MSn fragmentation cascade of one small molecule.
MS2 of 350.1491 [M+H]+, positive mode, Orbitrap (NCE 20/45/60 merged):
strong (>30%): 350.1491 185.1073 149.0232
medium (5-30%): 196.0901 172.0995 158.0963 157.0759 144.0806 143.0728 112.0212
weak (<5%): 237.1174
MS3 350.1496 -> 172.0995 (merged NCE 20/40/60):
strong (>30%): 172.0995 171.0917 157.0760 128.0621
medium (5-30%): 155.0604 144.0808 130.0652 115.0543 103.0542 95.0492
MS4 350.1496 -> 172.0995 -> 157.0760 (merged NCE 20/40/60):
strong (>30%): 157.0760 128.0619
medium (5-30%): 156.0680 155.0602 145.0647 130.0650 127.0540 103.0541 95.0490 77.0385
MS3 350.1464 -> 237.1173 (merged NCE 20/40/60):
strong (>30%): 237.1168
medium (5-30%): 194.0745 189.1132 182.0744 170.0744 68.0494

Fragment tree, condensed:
C20H20N3O3+ -(C9H8NO3)-> C11H12N2+ -(CH3)-> C10H9N2+
What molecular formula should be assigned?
C20H19N3O3
What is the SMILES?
O=C(NCCc1ccc(-c2ccnn2C)cc1)c1ccc2c(c1)OCO2
